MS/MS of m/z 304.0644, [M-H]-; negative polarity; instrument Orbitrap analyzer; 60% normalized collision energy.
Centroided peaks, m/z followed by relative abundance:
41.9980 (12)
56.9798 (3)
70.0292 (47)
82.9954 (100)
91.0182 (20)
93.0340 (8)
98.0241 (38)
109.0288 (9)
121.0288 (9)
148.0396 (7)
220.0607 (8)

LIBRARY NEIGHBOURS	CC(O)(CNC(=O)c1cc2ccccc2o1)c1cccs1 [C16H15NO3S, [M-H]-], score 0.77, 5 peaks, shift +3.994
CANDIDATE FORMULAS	C15H15NO4S (-1.6 ppm), C12H13F2NO6 (+1.9 ppm), C13H9F2N5O2 (-2.5 ppm), C8H18ClFN3O4P (+3.0 ppm), C8H15N7O2S2 (-3.9 ppm); 26 CHNOPSFCl formulas within 5 ppm
FORMULA	C15H15NO4S
DIAGNOSTIC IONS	41.9980 = cyanate
SMILES	O1COc2cc(C(=O)NCC(C)(O)c3cccs3)ccc21
